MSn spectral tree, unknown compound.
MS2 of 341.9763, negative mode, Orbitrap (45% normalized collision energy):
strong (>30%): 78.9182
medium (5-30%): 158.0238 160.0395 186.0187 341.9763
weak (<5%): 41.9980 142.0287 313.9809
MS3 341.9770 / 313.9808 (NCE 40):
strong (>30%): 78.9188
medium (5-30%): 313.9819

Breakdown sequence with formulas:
C16H9BrNO3-, minus CO gives C15H9BrNO2-
Precursor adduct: [M-H]-
What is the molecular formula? C16H10BrNO3
Annotated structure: O=C(Nc1ccc2oc(=O)ccc2c1)c1cccc(Br)c1
